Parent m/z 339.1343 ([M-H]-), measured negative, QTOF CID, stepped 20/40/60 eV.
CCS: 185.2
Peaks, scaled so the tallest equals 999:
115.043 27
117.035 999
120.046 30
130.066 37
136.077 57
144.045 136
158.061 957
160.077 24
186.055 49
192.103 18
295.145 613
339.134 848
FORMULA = C19H20N2O4
SMILES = Cc1nc(-c2ccccc2)oc1C(=O)N1CC2CCCC2C1C(=O)O
